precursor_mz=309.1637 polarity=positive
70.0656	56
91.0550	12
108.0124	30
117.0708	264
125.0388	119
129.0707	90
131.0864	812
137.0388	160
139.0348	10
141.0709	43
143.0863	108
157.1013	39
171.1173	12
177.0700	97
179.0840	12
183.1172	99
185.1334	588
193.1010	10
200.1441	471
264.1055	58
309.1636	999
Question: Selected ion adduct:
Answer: [M+H]+
Question: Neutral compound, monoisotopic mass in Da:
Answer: 308.1558
Question: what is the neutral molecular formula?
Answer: C16H24N2O2S
Question: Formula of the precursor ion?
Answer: C16H25N2O2S+
Question: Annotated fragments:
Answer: 200.1441 C14H18N+; 185.1334 C14H17+; 131.0864 C10H11+
Question: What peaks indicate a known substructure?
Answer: 70.0656 = pyrrolinium (proline/pyrrolidine immonium)
Question: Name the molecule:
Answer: N,N-dimethyl-2-(1,2,3,4-tetrahydronaphthalen-1-yl)pyrrolidine-1-sulfonamide
Question: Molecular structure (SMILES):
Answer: C1Cc2ccccc2C(C2CCCN2S(=O)(=O)N(C)C)C1
Question: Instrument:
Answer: Bruker timsTOF Pro 2
Question: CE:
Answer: 20 eV
Question: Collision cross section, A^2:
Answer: 160.7
